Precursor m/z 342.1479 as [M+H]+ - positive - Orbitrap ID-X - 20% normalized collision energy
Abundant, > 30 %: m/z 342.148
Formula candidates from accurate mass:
C13H25FNO6P (+0.8 ppm), C15H23N3O4S (-0.9 ppm), C12H24FN3O5S (-4.2 ppm); 27 CHNOPSFCl formulas within 5 ppm
State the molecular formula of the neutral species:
C15H23N3O4S
Inferred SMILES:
c1(S(=O)(=O)NCCCN2CCOCC2)ccc(NC(C)=O)cc1
